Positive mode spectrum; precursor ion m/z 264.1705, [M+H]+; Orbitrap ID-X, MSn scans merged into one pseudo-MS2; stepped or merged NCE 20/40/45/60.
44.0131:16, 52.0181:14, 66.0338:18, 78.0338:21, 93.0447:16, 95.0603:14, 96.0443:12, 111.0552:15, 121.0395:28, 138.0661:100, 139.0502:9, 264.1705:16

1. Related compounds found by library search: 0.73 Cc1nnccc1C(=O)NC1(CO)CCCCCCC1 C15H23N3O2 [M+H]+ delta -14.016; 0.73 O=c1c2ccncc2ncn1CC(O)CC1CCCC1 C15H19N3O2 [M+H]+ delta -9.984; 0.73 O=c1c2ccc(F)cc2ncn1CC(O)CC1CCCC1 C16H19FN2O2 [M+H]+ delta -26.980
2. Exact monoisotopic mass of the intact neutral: 263.1634
3. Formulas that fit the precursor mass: C14H21N3O2 (-0.6 ppm), C9H22ClN7 (+2.7 ppm), C7H21N9S (-3.2 ppm), C11H22FN3O3 (-4.9 ppm)
4. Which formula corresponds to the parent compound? C14H21N3O2
5. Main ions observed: 138.0661 C6H8N3O+, 121.0395 C6H5N2O+, 78.0338 C5H4N+
6. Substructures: amide, pyridine
7. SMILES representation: CC(C)Nc1ccc(C(=O)NC2(C)CCOC2)cn1
8. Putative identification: N-(3-methyloxolan-3-yl)-6-[(propan-2-yl)amino]pyridine-3-carboxamide
